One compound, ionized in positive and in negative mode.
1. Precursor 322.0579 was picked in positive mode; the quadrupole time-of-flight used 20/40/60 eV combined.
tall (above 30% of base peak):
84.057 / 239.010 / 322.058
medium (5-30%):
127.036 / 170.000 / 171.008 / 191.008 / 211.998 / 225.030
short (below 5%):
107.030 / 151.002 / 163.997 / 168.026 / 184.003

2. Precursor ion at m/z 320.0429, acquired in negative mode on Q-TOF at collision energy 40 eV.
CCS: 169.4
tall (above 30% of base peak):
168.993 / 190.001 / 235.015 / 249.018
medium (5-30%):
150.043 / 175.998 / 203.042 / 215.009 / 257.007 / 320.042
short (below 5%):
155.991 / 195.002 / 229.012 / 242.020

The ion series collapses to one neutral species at 321.0506 from 322.0579 as [M+H]+; 321.0502 from 320.0429 as [M-H]-.
Formula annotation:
C13H9F2N5OS
Propose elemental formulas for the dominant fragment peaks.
from the [M-H]- precursor, 175.998 C9H3FNS-; 155.991 C9H2NS-
Annotation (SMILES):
Cn1nncc1C(=O)Nc1nc(-c2cc(F)ccc2F)cs1
Name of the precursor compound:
N-[4-(2,5-difluorophenyl)-1,3-thiazol-2-yl]-1-methyl-1H-1,2,3-triazole-5-carboxamide
